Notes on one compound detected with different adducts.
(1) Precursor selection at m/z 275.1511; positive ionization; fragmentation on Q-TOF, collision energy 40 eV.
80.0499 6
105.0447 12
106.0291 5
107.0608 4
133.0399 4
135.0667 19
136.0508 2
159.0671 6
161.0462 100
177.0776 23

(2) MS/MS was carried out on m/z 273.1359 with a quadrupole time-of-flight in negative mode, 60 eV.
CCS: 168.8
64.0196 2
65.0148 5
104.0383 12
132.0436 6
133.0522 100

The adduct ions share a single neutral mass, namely 274.1438 from 275.1511 as [M+H]+, 274.1432 from 273.1359 as [M-H]-.
What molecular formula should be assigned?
C14H18N4O2
What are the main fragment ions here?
from the [M+H]+ precursor, 177.0776 C8H9N4O+, 161.0462 C7H5N4O+, 159.0671 C8H7N4+, 135.0667 C6H7N4+, 80.0499 C5H6N+
What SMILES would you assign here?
O=C(CC1(O)CCCCC1)Nc1ccc2[nH]nnc2c1
